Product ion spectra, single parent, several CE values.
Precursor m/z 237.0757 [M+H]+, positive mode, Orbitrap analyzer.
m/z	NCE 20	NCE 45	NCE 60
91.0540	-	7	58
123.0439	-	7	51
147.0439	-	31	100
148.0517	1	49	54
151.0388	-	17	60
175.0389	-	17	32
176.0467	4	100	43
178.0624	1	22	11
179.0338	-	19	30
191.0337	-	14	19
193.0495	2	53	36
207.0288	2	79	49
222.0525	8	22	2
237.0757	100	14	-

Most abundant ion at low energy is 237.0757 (C12H13O5+); at high energy it is 147.0439 (C9H7O2+).
1. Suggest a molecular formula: C12H12O5
2. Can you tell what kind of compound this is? Phenylpropanoids and polyketides / Coumarins and derivatives
3. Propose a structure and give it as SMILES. COc1cc2ccc(=O)oc2c(OC)c1OC
4. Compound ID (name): Dimethylfraxetin
